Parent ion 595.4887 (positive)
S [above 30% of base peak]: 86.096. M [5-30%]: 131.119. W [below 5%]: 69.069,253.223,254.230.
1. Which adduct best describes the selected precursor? [2M+H]+
2. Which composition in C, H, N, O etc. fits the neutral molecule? C16H31N3O2
3. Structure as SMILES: CC(C)(C)C(NC(=O)NCC1CCCCCCC1)C(N)=O
4. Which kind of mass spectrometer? Bruker timsTOF Pro 2
5. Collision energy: 60 eV
6. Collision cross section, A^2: 254.9
